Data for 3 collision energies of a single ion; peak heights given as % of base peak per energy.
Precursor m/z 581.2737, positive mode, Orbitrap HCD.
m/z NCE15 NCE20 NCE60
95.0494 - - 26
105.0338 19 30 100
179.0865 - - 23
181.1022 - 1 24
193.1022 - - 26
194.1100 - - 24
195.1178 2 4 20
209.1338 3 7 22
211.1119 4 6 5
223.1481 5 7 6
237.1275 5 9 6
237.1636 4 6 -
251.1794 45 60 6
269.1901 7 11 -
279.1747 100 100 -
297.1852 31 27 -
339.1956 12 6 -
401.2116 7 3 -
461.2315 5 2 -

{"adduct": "[M+H]+", "fragments": "339.1956 C22H27O3+; 105.0338 C7H5O+; 95.0494 C6H7O+", "formula": "C33H40O9", "np_class": "Terpenoids; Diterpenoids; Lathyrane diterpenoids", "smiles": "CC(=O)OCC1=CCC2C(C=C(C)C(=O)C3(OC(C)=O)CC(C)C(OC(=O)c4ccccc4)C3C1OC(C)=O)C2(C)C", "name": "Euphorbia factor L7b"}
